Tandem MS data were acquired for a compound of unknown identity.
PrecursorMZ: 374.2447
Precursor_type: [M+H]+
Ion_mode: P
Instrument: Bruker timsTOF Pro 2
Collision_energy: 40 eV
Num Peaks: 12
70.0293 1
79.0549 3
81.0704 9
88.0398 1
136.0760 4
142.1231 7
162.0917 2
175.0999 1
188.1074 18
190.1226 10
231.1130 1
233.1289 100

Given [M+H]+, one obtains M = 374.2447 - 1.0073 = 373.2374 Da.
Candidates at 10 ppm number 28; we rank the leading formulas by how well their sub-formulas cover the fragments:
C21H31N3O3 +2.4 ppm, 100%
C11H29F2N9O3 +3.4 ppm, 88%
C14H31N9OS +0.5 ppm, 87%
C16H32ClN7O +4.7 ppm, 80%
C12H33FN7O3P +2.1 ppm, 70%
Best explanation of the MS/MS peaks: C21H31N3O3 (+2.4 ppm, RDBE 8).
Fragments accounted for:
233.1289 C13H17N2O2+, loss of C8H15NO
190.1226 C12H16NO+, loss of C9H16N2O2
188.1074 C12H14NO+, loss of C9H18N2O2
142.1231 C8H16NO+, loss of C13H16N2O2
136.0760 C8H10NO+, loss of C13H22N2O2
81.0704 C6H9+, loss of C15H23N3O3
Structural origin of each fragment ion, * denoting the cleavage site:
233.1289 *C(=O)NCC1CCN(c2cccc(OC)c2)C1
190.1226 *CC1CCN(c2cccc(OC)c2)C1
188.1074 *CC1CCN(c2cccc(OC)c2)C1
142.1231 *N1CCOCC2(CCC2)C1
Here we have N-{[1-(3-methoxyphenyl)pyrrolidin-3-yl]methyl}-6-oxa-9-azaspiro[3.6]decane-9-carboxamide, C21H31N3O3, whose SMILES is COc1cccc(N2CCC(CNC(=O)N3CCOCC4(CCC4)C3)C2)c1.
